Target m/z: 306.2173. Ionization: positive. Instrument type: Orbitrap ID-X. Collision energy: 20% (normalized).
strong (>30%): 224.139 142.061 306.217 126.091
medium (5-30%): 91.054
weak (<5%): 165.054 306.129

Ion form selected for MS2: [M+H]+
Monoisotopic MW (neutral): 305.2103
Looking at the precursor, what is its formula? C17H28N3O2+
Exercise: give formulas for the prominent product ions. 224.139 C11H18N3O2+; 142.061 C5H8N3O2+
What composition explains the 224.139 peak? C11H18N3O2+
Fragment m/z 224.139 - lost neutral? C6H10
Neutral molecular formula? C17H27N3O2
Sum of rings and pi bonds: 6
Detected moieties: pyrimidine
Give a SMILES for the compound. c1(=O)cc(NC)n(C2CCCCC2)c(=O)n1C1CCCCC1
